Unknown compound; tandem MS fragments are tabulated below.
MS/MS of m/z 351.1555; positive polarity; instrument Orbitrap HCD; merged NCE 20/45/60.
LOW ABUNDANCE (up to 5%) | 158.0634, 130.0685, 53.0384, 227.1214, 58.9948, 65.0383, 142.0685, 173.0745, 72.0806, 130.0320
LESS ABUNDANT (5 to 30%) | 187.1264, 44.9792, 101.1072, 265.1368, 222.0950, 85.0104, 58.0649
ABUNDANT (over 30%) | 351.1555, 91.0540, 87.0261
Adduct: [M+H]+
Formula: C18H26N2OS2
Groups: amide, tertiary amine, thioether, benzene ring
Smiles: C1SCCC1N1CCCN(C(=O)CSCc2ccccc2)CC1
